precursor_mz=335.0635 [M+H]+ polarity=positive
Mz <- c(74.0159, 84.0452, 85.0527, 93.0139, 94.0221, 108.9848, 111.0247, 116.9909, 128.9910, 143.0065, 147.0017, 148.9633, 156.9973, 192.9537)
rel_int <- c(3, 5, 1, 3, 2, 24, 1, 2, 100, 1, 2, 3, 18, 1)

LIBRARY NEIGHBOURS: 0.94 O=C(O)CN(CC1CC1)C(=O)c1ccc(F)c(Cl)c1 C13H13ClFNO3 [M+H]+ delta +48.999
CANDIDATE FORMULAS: C14H6N8O3 (-0.2 ppm), C13H16ClFN2O3S (+2.4 ppm), C14H17ClFO4P (+7.5 ppm); 111 CHNOPSFCl formulas within 10 ppm
FORMULA: C13H16ClFN2O3S
FRAGMENTS: 93.0139 C6H2F+; 84.0452 C4H6NO+
SMILES: O=S(=O)(c1cc(F)ccc1Cl)N1CC(NC2CCOC2)C1
NAME: 1-(2-chloro-5-fluorobenzenesulfonyl)-N-(oxolan-3-yl)azetidin-3-amine
INSTRUMENT: Bruker timsTOF Pro 2
COLLISION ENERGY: 60 eV
